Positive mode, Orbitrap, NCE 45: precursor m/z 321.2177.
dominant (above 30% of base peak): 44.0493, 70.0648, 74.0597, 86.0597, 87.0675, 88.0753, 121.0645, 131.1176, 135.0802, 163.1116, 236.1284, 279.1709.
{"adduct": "[M+H]+", "formula": "C18H28N2O3", "fragments": "279.1709 C15H23N2O3+, 131.1176 C6H15N2O+, 86.0597 C4H8NO+", "smiles": "Cc1ccc(C(C)C)c(OCC(=O)N2CCN(CCO)CC2)c1"}
